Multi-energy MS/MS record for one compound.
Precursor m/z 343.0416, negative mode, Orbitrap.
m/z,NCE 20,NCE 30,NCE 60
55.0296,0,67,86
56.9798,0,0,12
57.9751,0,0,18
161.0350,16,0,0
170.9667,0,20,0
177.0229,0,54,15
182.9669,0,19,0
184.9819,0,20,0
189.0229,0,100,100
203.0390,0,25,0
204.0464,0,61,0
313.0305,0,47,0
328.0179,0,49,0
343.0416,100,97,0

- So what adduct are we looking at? [M-H]-
- Which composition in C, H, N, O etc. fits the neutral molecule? C16H13ClN4OS
- Suggested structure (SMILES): c1cc(Cl)ccc1C(=O)CSc1nnc(-c2cccnc2)n1C
